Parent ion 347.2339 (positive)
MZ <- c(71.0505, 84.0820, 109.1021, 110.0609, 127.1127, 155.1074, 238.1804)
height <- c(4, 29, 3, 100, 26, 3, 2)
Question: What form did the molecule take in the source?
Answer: [M+H]+
Question: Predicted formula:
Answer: C20H30N2O3
Question: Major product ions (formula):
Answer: 127.1127 C8H15O+; 110.0609 C6H8NO+; 84.0820 C5H10N+
Question: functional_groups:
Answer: amide, pyridine, piperidine
Question: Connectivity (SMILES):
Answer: Cc1cnccc1OC1CCN(C(=O)C2CCCOC2C(C)C)CC1
Question: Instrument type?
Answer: Bruker timsTOF Pro 2
Question: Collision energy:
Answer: 40 eV
Question: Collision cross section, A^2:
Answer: 197.7
